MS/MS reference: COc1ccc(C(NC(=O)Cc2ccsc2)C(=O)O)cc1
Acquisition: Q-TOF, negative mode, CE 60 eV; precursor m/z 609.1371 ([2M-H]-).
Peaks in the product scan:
large [above 30% of base peak]: [139.010; 260.075]
medium [5-30%]: [97.012; 120.045]
small [below 5%]: [110.007; 134.060; 202.047; 226.088]
Collision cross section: 239.1
